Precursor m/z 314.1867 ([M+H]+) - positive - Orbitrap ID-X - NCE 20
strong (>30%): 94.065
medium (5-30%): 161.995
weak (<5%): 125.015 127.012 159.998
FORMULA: C18H23N3O2
